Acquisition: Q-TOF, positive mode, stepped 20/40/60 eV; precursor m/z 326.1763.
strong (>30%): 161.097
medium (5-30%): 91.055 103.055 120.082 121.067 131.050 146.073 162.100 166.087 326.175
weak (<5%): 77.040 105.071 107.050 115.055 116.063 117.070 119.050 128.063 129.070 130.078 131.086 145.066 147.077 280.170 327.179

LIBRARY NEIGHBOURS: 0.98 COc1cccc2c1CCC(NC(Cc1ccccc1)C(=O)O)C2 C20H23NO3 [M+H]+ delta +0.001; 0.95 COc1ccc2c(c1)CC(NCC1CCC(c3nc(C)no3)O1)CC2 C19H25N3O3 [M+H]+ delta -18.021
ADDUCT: [M+H]+
FORMULA: C20H23NO3
FRAGMENTS: 166.087 C9H12NO2+; 161.097 C11H13O+; 146.073 C10H10O+; 131.050 C9H7O+; 121.067 C8H9O+; 120.082 C8H10N+; 103.055 C8H7+; 91.055 C7H7+
DIAGNOSTIC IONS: 121.067 = methoxybenzyl; 120.082 = phenylalanine immonium; 91.055 = benzyl/tropylium
GROUPS: carboxylic acid, methoxy, secondary amine, benzene ring
SMILES: COc1ccc2c(c1)CC(NC(Cc1ccccc1)C(=O)O)CC2
NAME: (2R)-2-[(7-methoxy-1,2,3,4-tetrahydronaphthalen-2-yl)amino]-3-phenylpropanoic acid
